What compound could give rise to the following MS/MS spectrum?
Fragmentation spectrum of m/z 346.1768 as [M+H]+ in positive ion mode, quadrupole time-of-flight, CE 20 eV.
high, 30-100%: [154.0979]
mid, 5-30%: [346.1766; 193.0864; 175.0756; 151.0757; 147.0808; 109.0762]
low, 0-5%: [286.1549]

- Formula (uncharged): C18H23N3O4
- Inferred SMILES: c1(C)cc(C)n(CC(=O)NC(C)(CC(=O)O)c2cccc(OC)c2)n1
- Which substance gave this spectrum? 3-[2-(3,5-dimethyl-1H-pyrazol-1-yl)acetamido]-3-(3-methoxyphenyl)butanoic acid
